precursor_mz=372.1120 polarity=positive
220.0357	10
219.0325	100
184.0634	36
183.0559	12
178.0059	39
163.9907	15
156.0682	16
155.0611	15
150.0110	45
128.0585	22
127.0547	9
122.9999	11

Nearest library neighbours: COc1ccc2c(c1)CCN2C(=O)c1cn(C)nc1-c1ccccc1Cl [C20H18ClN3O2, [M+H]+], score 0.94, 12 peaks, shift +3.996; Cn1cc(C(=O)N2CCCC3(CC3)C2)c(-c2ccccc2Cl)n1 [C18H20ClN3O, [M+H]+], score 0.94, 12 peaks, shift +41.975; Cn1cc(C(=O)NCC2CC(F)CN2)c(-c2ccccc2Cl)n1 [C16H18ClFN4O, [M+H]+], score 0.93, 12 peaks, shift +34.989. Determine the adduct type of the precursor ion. [M+H]+. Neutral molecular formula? C19H18ClN3O3. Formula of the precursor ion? C19H19ClN3O3+. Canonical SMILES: COc1ccc(NC(=O)c2cn(C)nc2-c2ccccc2Cl)cc1OC. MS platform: Bruker timsTOF Pro 2. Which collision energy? 60 eV. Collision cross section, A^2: 187.6.
